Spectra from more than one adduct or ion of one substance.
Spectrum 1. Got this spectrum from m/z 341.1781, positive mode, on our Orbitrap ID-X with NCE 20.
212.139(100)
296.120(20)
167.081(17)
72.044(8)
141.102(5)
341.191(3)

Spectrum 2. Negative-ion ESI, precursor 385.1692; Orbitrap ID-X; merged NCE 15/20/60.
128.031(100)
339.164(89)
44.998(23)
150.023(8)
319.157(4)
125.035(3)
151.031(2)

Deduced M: 340.1708 from 341.1781 as [M+H]+; 340.1710 from 385.1692 as [M+HCOO]-.
{"formula": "C16H22F2N4O2", "fragments": "from the [M+H]+ precursor, 296.120 C14H16F2N3O2+; 212.139 C10H18N3O2+; 167.081 C8H11N2O2+; 141.102 C7H13N2O+; 72.044 C3H6NO+", "smiles": "c1(F)cccc(F)c1NC(=O)NCC1CCN(C(=O)N(C)C)CC1"}
